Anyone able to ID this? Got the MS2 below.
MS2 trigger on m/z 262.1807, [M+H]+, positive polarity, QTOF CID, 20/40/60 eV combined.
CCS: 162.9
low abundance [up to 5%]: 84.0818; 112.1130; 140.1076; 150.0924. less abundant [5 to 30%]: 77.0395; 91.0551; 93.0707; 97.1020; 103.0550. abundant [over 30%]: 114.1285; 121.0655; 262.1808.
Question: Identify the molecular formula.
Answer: C16H23NO2
Question: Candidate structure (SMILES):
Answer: c1c(O)cccc1C(C)C(=O)N1CCCC(C)C1C
